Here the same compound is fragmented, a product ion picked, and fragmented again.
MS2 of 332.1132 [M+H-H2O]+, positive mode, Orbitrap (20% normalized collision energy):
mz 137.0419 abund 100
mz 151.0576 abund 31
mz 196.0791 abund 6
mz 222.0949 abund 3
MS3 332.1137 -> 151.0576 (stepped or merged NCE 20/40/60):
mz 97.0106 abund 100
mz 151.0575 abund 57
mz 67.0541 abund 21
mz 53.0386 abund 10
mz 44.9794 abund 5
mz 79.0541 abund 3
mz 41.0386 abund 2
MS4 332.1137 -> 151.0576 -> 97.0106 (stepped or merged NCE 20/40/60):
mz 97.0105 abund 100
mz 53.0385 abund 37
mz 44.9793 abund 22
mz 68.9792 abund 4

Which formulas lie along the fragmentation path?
C18H22NOS2+ -(C9H11NOS)-> C9H11S+ -(C4H6)-> C5H5S+
formula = C18H23NO2S2
smiles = CC(O)c1ccc(CCNC(=O)C2(c3cccs3)CCCC2)s1
